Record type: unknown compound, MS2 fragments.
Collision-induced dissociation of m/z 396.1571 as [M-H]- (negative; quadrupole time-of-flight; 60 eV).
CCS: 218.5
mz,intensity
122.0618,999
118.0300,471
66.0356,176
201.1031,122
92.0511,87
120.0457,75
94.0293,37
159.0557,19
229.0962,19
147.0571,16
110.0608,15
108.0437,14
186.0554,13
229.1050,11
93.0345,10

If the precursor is [M-H]-, then M = 396.1571 + 1.0073 = 397.1644 Da.
formula_candidates=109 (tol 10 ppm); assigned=C21H23N3O5; error=+1.5 ppm; rdbe=12
Annotated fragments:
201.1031 C12H13N2O-, loss of C9H9NO4
122.0618 C7H8NO-, loss of C14H14N2O4
120.0457 C7H6NO-, loss of C14H16N2O4
118.0300 C7H4NO-, loss of C14H18N2O4
94.0293 C5H4NO-, loss of C16H18N2O4
92.0511 C6H6N-, loss of C15H16N2O5
66.0356 C4H4N-, loss of C17H18N2O5
For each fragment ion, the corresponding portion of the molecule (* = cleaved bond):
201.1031 *Nc1ccc(C(=O)N2CCC(*)CC2)cc1
122.0618 *c1noc2c1CCCC2
120.0457 *c1noc2c1CCCC2
92.0511 *Nc1ccc(*)cc1
Conclusion: 1-[4-(4,5,6,7-tetrahydro-1,2-benzoxazole-3-amido)benzoyl]piperidine-4-carboxylic acid, C21H23N3O5, c1(C(=O)N2CCC(C(=O)O)CC2)ccc(NC(=O)c2noc3c2CCCC3)cc1.
